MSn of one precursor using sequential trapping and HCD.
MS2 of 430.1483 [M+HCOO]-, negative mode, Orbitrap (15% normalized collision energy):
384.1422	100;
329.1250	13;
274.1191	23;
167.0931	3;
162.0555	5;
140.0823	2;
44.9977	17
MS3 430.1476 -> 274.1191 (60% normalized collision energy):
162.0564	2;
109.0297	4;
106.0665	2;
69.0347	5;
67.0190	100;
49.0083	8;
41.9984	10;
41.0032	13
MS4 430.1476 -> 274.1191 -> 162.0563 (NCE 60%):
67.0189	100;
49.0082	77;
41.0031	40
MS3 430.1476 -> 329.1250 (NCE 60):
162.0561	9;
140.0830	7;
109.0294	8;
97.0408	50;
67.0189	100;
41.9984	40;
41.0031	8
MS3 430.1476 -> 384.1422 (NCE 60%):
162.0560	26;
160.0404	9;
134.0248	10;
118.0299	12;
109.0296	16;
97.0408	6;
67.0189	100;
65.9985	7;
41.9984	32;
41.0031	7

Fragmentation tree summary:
C18H20N7O6- -(C4H4N4O3)-> C14H16N3O3- -(C5H8N2O)-> C9H8NO2-
C18H20N7O6- -(CH2O2)-> C17H18N7O4-
Question: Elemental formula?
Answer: C17H19N7O4
Question: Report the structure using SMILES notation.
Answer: Cc1oc(-c2ccco2)nc1CC(=O)N1CCN(C(=O)Cn2cnnn2)CC1
